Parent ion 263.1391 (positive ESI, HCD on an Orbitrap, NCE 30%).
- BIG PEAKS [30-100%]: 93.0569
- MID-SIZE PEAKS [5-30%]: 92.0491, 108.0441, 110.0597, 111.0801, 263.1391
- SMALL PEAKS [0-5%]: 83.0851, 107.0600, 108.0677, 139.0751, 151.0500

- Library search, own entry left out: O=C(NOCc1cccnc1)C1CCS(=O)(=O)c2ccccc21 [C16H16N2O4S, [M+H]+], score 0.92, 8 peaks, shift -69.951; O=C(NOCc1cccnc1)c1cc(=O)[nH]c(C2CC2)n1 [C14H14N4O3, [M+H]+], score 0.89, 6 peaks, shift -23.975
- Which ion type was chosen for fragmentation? [M+H]+
- Assigned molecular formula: C14H18N2O3
- Annotate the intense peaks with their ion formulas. 110.0597 C6H8NO+; 93.0569 C6H7N+; 92.0491 C6H6N+
- From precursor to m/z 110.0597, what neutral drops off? C8H11NO2
- Which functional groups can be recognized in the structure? amide, pyridine
- Which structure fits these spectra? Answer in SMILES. n1cccc(CONC(=O)C23CCCC2OCC3)c1
